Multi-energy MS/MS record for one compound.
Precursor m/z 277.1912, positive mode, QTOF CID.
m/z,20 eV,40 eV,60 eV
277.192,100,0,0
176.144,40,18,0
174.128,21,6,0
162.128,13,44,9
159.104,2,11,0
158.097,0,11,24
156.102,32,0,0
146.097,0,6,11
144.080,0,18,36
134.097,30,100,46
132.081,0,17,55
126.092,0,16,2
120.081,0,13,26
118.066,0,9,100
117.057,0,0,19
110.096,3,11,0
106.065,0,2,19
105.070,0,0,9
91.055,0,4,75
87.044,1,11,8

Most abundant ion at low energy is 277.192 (C16H25N2O2+); at high energy it is 118.066 (C8H8N+).
Precursor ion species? [M+H]+. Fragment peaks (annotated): 176.144 C12H18N+, 174.128 C12H16N+, 162.128 C11H16N+, 159.104 C11H13N+, 158.097 C11H12N+, 156.102 C8H14NO2+, 146.097 C10H12N+, 144.080 C10H10N+. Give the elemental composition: C16H24N2O2. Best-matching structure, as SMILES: CCC1CN(C)c2ccccc2CN1CCCC(=O)O.
